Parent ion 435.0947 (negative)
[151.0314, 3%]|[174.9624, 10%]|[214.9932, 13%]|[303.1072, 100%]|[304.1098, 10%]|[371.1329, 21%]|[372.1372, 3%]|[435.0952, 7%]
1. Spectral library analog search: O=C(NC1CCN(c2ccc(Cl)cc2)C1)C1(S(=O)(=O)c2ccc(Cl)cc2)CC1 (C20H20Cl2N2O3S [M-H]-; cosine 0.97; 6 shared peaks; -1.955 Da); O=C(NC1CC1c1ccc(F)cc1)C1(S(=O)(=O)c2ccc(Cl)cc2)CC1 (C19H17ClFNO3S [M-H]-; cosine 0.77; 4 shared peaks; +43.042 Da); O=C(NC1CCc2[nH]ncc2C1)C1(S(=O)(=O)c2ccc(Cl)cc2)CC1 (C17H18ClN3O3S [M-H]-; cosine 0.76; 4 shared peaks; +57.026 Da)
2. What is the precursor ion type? [M-H]-
3. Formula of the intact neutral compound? C21H22ClFN2O3S
4. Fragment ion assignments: 174.9624 C6H4ClO2S-
5. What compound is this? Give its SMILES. C(=O)(NC1CCCN(c2ccccc2F)C1)C1(S(=O)(=O)c2ccc(Cl)cc2)CC1
6. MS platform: Bruker timsTOF Pro 2
7. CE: 20 eV
8. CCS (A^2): 199.2
